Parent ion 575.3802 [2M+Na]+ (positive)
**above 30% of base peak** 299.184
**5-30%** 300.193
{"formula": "C15H24N4O", "fragments": "299.184 C15H24N4NaO+", "instrument": "Bruker timsTOF Pro 2", "collision_energy": "40 eV"}
